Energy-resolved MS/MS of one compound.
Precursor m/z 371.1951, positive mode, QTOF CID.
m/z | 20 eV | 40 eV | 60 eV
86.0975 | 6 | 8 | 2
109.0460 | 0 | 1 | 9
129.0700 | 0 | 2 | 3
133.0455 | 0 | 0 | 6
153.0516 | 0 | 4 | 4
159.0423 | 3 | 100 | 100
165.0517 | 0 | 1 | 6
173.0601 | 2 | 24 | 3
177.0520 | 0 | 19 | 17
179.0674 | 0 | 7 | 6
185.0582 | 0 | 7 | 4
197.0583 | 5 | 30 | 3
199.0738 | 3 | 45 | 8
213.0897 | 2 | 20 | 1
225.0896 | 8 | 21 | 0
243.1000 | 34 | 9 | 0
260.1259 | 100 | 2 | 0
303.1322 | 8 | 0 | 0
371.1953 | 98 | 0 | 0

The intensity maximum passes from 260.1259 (C13H17F3NO+) at low energy to 159.0423 (C8H6F3+) at high energy.
Which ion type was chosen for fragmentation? [M+H]+
For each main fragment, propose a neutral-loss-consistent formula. 260.1259 C13H17F3NO+; 243.1000 C13H14F3O+; 225.0896 C13H12F3+; 213.0897 C12H12F3+; 199.0738 C11H10F3+; 197.0583 C11H8F3+; 159.0423 C8H6F3+
Neutral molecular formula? C19H25F3N2O2
SMILES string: C(=O)(NCC1(c2cccc(C(F)(F)F)c2)CCOCC1)NC(C)C1CC1
